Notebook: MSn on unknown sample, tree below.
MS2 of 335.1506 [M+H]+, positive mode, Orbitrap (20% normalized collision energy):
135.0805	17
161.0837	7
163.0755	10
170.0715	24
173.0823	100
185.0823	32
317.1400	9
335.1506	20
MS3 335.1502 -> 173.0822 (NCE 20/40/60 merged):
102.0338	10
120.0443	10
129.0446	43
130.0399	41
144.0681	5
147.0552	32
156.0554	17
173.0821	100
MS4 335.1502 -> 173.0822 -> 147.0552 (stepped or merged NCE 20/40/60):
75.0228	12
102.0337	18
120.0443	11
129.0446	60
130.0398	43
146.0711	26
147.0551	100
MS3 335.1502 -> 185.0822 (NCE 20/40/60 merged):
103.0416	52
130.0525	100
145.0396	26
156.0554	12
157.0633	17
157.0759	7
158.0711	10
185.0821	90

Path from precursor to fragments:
C19H19N4O2+ -(C10H10O2)-> C9H9N4+
C19H19N4O2+ -(C9H10O2)-> C10H9N4+
{"formula": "C19H18N4O2", "smiles": "Cc1cc(C)cc(OCC(=O)NN=Cc2cnc3ccccc3n2)c1", "name": "2-(3,5-dimethylphenoxy)-N'-(2-quinoxalinylmethylene)acetohydrazide"}
